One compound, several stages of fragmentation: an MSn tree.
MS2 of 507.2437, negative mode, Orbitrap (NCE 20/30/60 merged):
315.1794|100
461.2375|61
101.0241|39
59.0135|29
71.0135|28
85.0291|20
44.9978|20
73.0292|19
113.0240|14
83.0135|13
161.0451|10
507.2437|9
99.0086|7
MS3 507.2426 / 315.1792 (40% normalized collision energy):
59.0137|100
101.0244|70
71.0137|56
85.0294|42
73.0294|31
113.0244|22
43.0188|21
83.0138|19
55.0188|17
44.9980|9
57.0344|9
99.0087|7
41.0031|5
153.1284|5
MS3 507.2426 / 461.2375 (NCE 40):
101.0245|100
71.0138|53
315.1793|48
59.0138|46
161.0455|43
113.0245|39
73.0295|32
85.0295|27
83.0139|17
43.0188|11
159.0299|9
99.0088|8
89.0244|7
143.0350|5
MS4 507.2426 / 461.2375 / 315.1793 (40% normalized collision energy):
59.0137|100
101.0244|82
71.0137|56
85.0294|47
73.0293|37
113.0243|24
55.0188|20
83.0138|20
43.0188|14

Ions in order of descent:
C23H39O12-, minus C7H12O6 gives C16H27O6-
C23H39O12-, minus CH2O2 gives C22H37O10-, minus C6H10O4 gives C16H27O6-
ADDUCT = [M+HCOO]-
FORMULA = C22H38O10
SMILES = OC1C(C)OC(OCC2OC(OCC3CCC4CC3C4(C)C)C(O)C(O)C2O)C(O)C1O
